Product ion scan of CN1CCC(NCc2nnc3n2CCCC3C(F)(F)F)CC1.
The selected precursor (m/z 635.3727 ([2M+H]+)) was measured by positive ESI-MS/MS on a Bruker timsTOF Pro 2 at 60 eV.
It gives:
Big peaks [> 30 %]:
98.0971 [C6H12N+],127.1229 [C7H15N2+],318.1891 [C14H23F3N5+]
Mid-size peaks [5–30 %]:
70.0659 [C4H8N+],96.0816 [C6H10N+]
Small peaks [≤ 5 %]:
65.0376 [C5H5+],84.0821 [C5H10N+],99.0939,221.1026 [C8H12F3N4+]
